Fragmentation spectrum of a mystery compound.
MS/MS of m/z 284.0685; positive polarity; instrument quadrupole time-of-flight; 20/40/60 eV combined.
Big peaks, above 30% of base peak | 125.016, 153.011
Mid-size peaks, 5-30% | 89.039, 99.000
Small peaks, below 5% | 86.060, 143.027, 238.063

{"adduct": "[M+H]+", "formula": "C13H14ClNO4", "smiles": "Cc1ccc(C(=O)N2CCOCC2C(=O)O)cc1Cl"}
